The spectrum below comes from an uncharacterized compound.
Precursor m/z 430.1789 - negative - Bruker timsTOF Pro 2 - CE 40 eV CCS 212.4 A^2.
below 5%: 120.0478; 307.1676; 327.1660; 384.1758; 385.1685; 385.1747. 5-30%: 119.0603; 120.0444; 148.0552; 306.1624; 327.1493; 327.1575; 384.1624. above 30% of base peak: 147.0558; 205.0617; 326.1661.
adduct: [M+HCOO]-
formula: C21H24FN3O3
smiles: NC(=O)COc1cccc(CNC(=O)N2CCC(Cc3ccc(F)cc3)C2)c1
